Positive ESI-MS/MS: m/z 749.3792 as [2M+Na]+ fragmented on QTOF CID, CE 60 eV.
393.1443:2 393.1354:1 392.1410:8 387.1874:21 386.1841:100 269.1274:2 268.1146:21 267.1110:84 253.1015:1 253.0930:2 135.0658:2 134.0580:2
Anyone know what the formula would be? C22H25N3O2. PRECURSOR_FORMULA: C44H50N6NaO4+. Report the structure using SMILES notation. CC1CC(C(=O)Nc2ccccc2CN2CCc3ccccc32)CC(=O)N1.
